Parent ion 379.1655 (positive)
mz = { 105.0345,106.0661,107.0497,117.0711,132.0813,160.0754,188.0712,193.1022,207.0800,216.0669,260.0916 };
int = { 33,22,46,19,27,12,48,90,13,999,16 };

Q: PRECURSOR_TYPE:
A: [M+H]+
Q: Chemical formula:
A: C22H22N2O4
Q: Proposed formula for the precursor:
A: C22H23N2O4+
Q: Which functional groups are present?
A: amide; imide; benzene ring; morpholine
Q: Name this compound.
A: 1-{[4-(2-phenylmorpholine-4-carbonyl)phenyl]methyl}pyrrolidine-2,5-dione
Q: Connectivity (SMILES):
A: O=C(c1ccc(CN2C(=O)CCC2=O)cc1)N1CCOC(c2ccccc2)C1
Q: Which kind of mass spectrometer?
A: Bruker timsTOF Pro 2
Q: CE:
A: 40 eV
Q: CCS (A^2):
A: 201.4
